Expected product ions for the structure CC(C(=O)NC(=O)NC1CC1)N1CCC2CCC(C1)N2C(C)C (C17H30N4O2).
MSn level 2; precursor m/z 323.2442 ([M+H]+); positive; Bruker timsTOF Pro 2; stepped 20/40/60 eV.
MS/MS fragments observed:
mz	323.2444	266.1869	240.2074	195.1863	153.1392	126.1278	124.1124	110.0968	98.0967	96.0810	86.0967	84.0808	82.0653
I	0.13	1.00	0.26	0.16	0.06	0.05	0.07	0.05	0.03	0.02	0.41	0.04	0.05
Collision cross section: 175.6
